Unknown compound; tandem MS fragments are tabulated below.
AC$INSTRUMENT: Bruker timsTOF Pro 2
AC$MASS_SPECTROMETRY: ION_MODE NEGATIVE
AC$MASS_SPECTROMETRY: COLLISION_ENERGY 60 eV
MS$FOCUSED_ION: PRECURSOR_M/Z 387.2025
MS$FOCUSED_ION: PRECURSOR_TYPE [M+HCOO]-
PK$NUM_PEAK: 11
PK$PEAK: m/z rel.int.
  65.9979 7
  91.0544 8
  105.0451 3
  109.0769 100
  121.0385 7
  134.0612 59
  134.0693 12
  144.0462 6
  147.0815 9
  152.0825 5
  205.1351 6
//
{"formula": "C19H26N4O2", "smiles": "CCCn1cc(C(=O)NC(C)C(C)NC(=O)c2ccccc2C)cn1"}
